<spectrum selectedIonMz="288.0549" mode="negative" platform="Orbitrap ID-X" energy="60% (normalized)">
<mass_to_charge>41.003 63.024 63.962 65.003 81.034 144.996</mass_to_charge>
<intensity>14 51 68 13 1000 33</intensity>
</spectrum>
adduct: [M-H]-
formula: C11H15NO6S
smiles: CCC1(O)CN(S(=O)(=O)c2cc(C(=O)O)oc2C)C1
